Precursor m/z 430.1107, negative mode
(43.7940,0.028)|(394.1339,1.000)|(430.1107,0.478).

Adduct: [M+Cl]-
Candidate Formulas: C20H21N5O2S (-0.8 ppm), C17H27F2NO3S2 (+3.2 ppm), C14H27Cl2N7S (-3.2 ppm); 60 CHNOPSFCl formulas within 5 ppm
Formula: C20H21N5O2S
Fragments: 394.1339 C20H20N5O2S-
Neutral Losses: ClH (hydrogen chloride) to 394.1339
Smiles: c1cncc(-c2nc3c(c(NC(C)c4cccc(S(N)(=O)=O)c4)n2)CCC3)c1
Instrument: Orbitrap ID-X
Collision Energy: NCE 15%
